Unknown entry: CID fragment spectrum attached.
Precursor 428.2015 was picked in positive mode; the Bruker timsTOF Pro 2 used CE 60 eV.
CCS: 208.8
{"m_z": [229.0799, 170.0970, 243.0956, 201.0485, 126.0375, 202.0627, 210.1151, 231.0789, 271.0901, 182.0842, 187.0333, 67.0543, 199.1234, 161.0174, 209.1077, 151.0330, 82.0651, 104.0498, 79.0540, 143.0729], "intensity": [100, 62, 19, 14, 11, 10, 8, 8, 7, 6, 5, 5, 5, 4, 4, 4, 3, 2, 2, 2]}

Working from [M+H]+: M = 428.2015 - 1.0073 = 427.1942 Da.
A 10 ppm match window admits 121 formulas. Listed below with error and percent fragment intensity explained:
C19H28F2N5O2P -1.5 ppm, 100%
C23H29N3O3S +3.0 ppm, 100%
C15H25N9O6 +3.4 ppm, 99%
Peak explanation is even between C23H29N3O3S and C19H28F2N5O2P. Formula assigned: C23H29N3O3S (+3.0 ppm, RDBE 11).
The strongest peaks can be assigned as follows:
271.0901 C15H15N2OS+, loss of C8H15NO2
243.0956 C14H15N2S+, loss of C9H15NO3
229.0799 C13H13N2S+, loss of C10H17NO3
201.0485 C11H9N2S+, loss of C12H21NO3
187.0333 C10H7N2S+, loss of C13H23NO3
126.0375 C6H8NS+, loss of C17H22N2O3
67.0543 C5H7+, loss of C18H23N3O3S
Substructures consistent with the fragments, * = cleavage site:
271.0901 *C(=O)CSc1nc2c(n1-c1ccccc1)CCCC2
243.0956 *CSc1nc2c(n1-c1ccccc1)CCCC2
229.0799 *Sc1nc2c(n1-c1ccccc1)CCCC2
Candidate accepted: c1(SCC(=O)N2CCC(C(=O)OCC)CC2)nc2c(n1-c1ccccc1)CCCC2, C23H29N3O3S.
